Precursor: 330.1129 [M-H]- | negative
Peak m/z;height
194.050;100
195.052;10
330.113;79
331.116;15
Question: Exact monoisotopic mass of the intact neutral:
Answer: 331.1200
Question: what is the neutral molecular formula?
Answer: C16H18ClN5O
Question: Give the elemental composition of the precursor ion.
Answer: C16H17ClN5O-
Question: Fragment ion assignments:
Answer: 194.050 C9H9ClN3-
Question: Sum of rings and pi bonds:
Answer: 10
Question: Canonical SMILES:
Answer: Cc1n[nH]c(C)c1CC(=O)NC(C)c1nc2cc(Cl)ccc2[nH]1
Question: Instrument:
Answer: Bruker timsTOF Pro 2
Question: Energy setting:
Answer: 20 eV
Question: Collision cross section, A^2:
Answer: 181.1
